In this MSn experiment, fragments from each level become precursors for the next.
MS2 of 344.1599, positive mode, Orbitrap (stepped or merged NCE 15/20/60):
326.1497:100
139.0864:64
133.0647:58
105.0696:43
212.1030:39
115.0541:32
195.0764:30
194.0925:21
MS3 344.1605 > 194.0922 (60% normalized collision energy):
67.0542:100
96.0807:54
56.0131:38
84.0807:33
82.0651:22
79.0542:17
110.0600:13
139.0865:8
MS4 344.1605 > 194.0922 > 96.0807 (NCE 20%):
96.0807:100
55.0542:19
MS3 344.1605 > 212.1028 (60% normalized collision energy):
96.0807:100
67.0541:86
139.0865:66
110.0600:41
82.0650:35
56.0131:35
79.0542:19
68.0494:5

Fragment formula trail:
C18H22N3O4+ -(C9H10O2)-> C9H12N3O2+ -(C3H2N2O2)-> C6H10N+
C18H22N3O4+ -(C9H8O)-> C9H14N3O3+
Q: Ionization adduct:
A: [M+H]+
Q: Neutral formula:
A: C18H21N3O4
Q: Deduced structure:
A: O=C(CN1C(=O)NC2(CCCC2)C1=O)NC1c2ccccc2CC1O
